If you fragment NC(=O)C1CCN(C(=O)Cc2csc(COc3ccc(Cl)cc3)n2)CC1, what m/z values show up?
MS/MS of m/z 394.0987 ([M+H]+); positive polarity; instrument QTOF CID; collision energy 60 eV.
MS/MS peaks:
67.042:3 70.995:4 82.065:26 84.003:5 84.081:46 94.065:9 110.006:44 110.060:4 111.014:100 112.076:100 113.029:4 129.102:15 138.000:4 139.009:48
